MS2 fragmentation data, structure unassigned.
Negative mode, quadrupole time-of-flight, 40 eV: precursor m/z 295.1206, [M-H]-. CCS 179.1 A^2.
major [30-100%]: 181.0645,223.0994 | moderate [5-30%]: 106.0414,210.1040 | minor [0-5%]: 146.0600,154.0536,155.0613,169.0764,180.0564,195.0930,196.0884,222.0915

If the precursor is [M-H]-, then M = 295.1206 + 1.0073 = 296.1279 Da.
10 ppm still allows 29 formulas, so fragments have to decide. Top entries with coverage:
C16H16N4O2 +1.9 ppm, 100%
C13H17FN4O3 -2.0 ppm, 67%
C8H20N6O4S +4.1 ppm, 87%
C9H13FN10O +7.1 ppm, 100%
Candidate C16H16N4O2 preferred (+1.9 ppm, RDBE 11); candidates such as C9H13FN10O achieve the same coverage only with more heteroatom kinds.
My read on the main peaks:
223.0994 C13H11N4-, loss of C3H4O2
154.0536 C10H6N2-, loss of C6H9N2O2
Substructures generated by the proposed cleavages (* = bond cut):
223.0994 *c1cn(-c2ccccc2)nc1-c1cn(*)nc1C
Structure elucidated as CCn1cc(-c2nn(-c3ccccc3)cc2C(=O)O)c(C)n1; its formula is C16H16N4O2.
